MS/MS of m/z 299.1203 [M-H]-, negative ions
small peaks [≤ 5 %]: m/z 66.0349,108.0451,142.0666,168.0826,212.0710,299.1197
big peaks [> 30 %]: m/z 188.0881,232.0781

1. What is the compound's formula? C17H17FN2O2
2. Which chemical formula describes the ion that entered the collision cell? C17H16FN2O2-
3. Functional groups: amide; benzene ring; aryl fluoride
4. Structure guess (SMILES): O=C(NC1CC(c2ccccc2F)C1)c1conc1C1CC1
5. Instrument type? Bruker timsTOF Pro 2
6. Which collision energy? 20/40/60 eV combined
7. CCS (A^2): 176.6
